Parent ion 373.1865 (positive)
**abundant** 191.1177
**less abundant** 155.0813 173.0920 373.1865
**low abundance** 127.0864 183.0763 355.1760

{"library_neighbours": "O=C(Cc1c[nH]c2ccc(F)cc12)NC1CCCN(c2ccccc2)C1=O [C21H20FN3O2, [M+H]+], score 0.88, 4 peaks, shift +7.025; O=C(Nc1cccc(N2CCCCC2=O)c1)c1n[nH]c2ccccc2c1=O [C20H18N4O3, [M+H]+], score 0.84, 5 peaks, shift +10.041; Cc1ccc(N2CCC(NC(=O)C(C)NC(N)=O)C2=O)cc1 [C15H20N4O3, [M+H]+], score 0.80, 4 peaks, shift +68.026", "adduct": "[M+H]+", "formula": "C19H24N4O4", "neutral_losses": "H2O (water) to 355.1760", "groups": "amide, imide, urea, benzene ring", "smiles": "CCC1(C)NC(=O)N(CC(=O)Nc2ccc3c(c2)CCCN3C(C)=O)C1=O", "instrument": "Orbitrap ID-X", "collision_energy": "NCE 20"}
